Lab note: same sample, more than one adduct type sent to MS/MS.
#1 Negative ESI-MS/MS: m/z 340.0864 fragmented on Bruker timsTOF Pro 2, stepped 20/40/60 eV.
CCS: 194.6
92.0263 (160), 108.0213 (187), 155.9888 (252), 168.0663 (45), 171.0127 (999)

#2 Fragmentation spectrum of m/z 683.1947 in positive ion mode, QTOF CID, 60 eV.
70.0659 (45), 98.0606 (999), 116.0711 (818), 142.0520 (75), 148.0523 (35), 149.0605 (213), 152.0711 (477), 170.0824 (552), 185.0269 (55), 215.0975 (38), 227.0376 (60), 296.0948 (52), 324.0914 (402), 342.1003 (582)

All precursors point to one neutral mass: 341.0937 from 340.0864 as [M-H]-, 341.0937 from 683.1947 as [2M+H]+.
Formula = C15H19NO6S
Fragments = from the [M-H]- precursor, 171.0127 C7H7O3S-; 168.0663 C8H10NO3-; 155.9888 C6H4O3S-; 108.0213 C6H4O2-; 92.0263 C6H4O-
Smiles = N1(C(=O)CCOc2ccc(S(C)(=O)=O)cc2)CCC(C(=O)O)C1
Name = 1-[3-(4-methanesulfonylphenoxy)propanoyl]pyrrolidine-3-carboxylic acid
